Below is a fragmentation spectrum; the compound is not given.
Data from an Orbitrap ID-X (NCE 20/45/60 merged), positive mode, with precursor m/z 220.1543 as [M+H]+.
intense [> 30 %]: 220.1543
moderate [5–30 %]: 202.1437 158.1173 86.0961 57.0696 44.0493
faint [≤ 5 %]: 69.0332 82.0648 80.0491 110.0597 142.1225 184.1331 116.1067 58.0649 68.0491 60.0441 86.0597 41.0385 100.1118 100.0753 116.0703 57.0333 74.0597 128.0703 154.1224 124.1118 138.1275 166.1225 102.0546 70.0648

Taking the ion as [M+H]+, the neutral mass is 220.1543 - 1.0073 = 219.1470 Da.
Searching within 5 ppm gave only C10H21NO4 (-0.2 ppm, RDBE 1), so the assignment is unambiguous.
Which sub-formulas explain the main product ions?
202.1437 C10H20NO3+, loss of water (H2O)
158.1173 C8H16NO2+, loss of C2H6O2
86.0961 C5H12N+, loss of C5H10O4
82.0648 C5H8N+, loss of C5H14O4
69.0332 C4H5O+, loss of C6H17NO3
57.0696 C4H9+, loss of C6H13NO4; butyl cation
44.0493 C2H6N+, loss of C8H16O4
Explained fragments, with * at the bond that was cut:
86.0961 *CN(*)CCCC
82.0648 *CN(*)CCCC
57.0696 *CCCC
Here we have Miglustat, C10H21NO4, whose SMILES is CCCCN1CC(O)C(O)C(O)C1CO.
